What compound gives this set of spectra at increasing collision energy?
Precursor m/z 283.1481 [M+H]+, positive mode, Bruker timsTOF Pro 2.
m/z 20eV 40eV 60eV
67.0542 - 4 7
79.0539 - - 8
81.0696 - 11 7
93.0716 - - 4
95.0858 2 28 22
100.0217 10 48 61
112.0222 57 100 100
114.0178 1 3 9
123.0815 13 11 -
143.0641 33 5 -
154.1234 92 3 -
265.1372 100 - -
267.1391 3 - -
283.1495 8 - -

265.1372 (C14H21N2OS+) dominates at low energy and 112.0222 (C5H6NS+) at high energy.
fragments	265.1372 C14H21N2OS+, 154.1234 C9H16NO+, 143.0641 C6H11N2S+, 123.0815 C8H11O+, 112.0222 C5H6NS+, 100.0217 C4H6NS+, 95.0858 C7H11+, 81.0696 C6H9+
formula	C14H22N2O2S
smiles	CN(CCc1nccs1)C(=O)CC1(O)CCCCC1
